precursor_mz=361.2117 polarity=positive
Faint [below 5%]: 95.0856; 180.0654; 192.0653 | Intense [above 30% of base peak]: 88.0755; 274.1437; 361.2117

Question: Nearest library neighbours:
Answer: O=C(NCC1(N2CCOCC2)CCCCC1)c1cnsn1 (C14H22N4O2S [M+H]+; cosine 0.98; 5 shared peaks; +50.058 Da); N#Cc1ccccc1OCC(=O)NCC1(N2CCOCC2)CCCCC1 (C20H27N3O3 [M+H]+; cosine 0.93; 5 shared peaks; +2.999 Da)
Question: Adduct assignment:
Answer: [M+H]+
Question: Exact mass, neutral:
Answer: 360.2049
Question: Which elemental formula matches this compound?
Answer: C20H28N2O4
Question: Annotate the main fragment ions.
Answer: 274.1437 C16H20NO3+; 192.0653 C10H10NO3+; 88.0755 C4H10NO+
Question: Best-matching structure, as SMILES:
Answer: O=C(NCC1(N2CCOCC2)CCCCC1)C1COc2ccccc2O1
Question: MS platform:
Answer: Orbitrap ID-X
Question: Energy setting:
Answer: NCE 20
